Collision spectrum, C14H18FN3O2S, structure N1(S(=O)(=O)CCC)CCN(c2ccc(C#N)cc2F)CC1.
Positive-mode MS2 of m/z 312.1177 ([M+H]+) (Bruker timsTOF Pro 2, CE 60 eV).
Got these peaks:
102.0343 4
108.0250 2
116.0504 11
134.0405 4
135.0360 3
136.0566 2
142.0534 3
143.0613 4
146.0411 5
147.0363 13
148.0428 12
149.0509 2
161.0517 3
163.0673 100
